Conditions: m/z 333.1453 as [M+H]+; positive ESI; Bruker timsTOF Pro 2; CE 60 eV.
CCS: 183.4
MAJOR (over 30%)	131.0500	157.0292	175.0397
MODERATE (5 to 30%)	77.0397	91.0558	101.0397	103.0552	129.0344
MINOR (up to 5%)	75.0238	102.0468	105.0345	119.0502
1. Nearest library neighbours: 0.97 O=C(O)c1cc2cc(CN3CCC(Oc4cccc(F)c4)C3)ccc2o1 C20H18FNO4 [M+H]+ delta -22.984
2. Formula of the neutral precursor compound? C17H20N2O5
3. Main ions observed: 175.0397 C10H7O3+; 157.0292 C10H5O2+; 131.0500 C9H7O+; 129.0344 C9H5O+; 103.0552 C8H7+; 101.0397 C8H5+; 91.0558 C7H7+; 77.0397 C6H5+
4. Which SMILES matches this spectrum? o1c(C(=O)O)cc2cc(CN3CCOC(CNC(C)=O)C3)ccc12
